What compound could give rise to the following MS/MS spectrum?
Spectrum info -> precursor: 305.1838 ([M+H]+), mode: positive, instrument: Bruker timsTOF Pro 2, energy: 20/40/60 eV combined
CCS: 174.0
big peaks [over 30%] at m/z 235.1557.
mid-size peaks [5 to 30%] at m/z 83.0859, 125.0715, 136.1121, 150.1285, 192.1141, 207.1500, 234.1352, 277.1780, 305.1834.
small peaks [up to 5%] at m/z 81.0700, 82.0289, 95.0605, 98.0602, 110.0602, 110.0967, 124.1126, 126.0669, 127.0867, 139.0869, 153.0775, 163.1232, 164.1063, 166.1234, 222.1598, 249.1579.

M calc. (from [M+H]+): 305.1838 - 1.0073 = 304.1765 Da
Got 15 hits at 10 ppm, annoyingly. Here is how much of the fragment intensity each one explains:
C15H23F3N2O +0.9 ppm, 94%
C13H20N8O +1.7 ppm, 100%
C10H21FN8O2 -2.1 ppm, 95%
C17H24N2O3 -7.1 ppm, 92%
Formula C13H20N8O matches the most product ion signal (+1.7 ppm, 8 rings plus double bonds).
Explaining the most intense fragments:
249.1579 C10H17N8+, loss of C3H4O
235.1557 C12H19N4O+, loss of CH2N4
192.1141 C10H14N3O+, loss of C3H7N5
83.0859 C6H11+, loss of C7H10N8O
Each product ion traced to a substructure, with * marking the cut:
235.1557 *CCNC(=O)c1nnn(CC2CCCC2)c1C
192.1141 *C(=O)c1nnn(CC2CCCC2)c1C
83.0859 *CC1CCCC1
Confirmed: Cc1c(C(=O)NCCn2ncnn2)nnn1CC1CCCC1 (C13H20N8O).
